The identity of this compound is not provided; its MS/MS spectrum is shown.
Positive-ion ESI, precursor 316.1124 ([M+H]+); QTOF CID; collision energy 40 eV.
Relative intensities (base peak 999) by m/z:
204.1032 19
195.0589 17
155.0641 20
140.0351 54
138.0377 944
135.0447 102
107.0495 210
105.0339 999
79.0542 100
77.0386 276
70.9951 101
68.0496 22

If [M+H]+ is correct, the neutral compound is 316.1124 - 1.0073 = 315.1051 Da.
Within 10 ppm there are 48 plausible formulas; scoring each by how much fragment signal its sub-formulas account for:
C13H18FN3O3S -0.5 ppm, 100%
C16H17N3O2S +3.1 ppm, 100%
C13H15F2N3O4 +6.5 ppm, 100%
C11H15F2N7S -8.4 ppm, 100%
Equally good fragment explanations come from C16H17N3O2S and C13H15F2N3O4. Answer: C16H17N3O2S, with +3.1 ppm error and RDBE 10.
Proposed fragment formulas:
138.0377 C7H8NS+, loss of C9H10N2O2
107.0495 C7H7O+, loss of C9H11N3OS
105.0339 C7H5O+, loss of C9H13N3OS; benzoyl
79.0542 C6H7+, loss of C10H11N3O2S
77.0386 C6H5+, loss of C10H13N3O2S; phenyl
Substructure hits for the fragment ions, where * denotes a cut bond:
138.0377 *Cc1csc(C2CC2)n1
107.0495 *C(=O)c1ccccc1
105.0339 *C(=O)c1ccccc1
79.0542 *c1ccccc1
Candidate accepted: O=C(CNC(=O)c1ccccc1)NCc1csc(C2CC2)n1, C16H17N3O2S.
